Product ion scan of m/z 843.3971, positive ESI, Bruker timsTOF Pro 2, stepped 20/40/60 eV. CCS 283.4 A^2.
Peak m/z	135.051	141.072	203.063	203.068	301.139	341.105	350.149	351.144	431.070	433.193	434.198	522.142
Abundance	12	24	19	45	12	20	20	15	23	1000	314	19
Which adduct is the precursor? [2M+Na]+. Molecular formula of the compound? C22H24F2N6. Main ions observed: 203.068 C13H9F2+. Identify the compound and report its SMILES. Fc1ccc(C(c2ccc(F)cc2)N2CCN(Cc3nnnn3C3CC3)CC2)cc1.
